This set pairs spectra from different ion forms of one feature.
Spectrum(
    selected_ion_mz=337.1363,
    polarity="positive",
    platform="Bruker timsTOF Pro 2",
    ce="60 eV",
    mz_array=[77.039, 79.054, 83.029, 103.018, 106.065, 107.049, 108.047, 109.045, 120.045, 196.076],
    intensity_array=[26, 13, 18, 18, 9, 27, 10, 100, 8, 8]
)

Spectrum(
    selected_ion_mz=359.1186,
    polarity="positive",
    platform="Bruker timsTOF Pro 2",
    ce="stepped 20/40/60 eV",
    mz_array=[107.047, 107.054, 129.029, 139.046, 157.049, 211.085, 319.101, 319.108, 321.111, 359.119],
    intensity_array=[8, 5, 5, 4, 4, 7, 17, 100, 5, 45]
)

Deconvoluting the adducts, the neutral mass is 336.1290 from 337.1363 as [M+H]+, 336.1294 from 359.1186 as [M+Na]+.
{"formula": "C17H18F2N2O3", "fragments": "from the [M+Na]+ precursor, 319.101 C17H15F2NO3+", "smiles": "CNC(=O)c1ccc(OC)c(NCc2ccccc2OC(F)F)c1"}
